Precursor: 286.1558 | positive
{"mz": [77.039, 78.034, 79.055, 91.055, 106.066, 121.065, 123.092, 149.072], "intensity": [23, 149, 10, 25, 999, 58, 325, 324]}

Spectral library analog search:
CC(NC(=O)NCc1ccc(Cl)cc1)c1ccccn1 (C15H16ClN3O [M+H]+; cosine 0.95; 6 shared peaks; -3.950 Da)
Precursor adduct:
[M+H]+
Possible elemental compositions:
C16H19N3O2 (+2.8 ppm), C8H24ClN7S (-6.0 ppm), C9H16FN9O (+8.2 ppm), C13H23N3O2S (-9.0 ppm), C11H17F2N7 (-9.9 ppm); 21 CHNOPSFCl formulas within 10 ppm
Which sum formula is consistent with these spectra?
C16H19N3O2
Which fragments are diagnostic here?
91.055 = benzyl/tropylium; 77.039 = phenyl
Structure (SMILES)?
c1ccc(OC)cc1CNC(=O)NC(C)c1ccccn1
Instrument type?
Bruker timsTOF Pro 2
CE:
20/40/60 eV combined
CCS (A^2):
166.7
